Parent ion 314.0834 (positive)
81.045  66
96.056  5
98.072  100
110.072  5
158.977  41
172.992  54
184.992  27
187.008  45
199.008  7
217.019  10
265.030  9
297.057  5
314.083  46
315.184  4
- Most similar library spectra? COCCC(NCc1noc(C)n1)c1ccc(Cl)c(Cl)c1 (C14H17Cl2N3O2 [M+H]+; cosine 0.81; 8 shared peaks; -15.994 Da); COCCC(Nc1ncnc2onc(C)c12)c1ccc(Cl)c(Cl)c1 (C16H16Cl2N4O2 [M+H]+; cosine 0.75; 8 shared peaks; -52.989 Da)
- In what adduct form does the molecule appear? [M+H]+
- Predicted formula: C14H17Cl2N3O
- Which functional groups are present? methoxy, secondary amine, benzene ring, pyrazole, aryl chloride
- SMILES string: COCCC(NCc1cc[nH]n1)c1ccc(Cl)c(Cl)c1
- Which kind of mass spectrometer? Bruker timsTOF Pro 2
- Energy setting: 20 eV
